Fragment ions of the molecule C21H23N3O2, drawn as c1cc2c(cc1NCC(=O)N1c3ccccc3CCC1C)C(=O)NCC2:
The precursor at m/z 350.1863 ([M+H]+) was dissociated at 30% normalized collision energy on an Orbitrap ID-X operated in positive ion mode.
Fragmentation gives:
> 30 %: 148.1118 [C10H14N+]	175.0866 [C10H11N2O+]
5–30 %: 106.0648 [C7H8N+]	188.0567
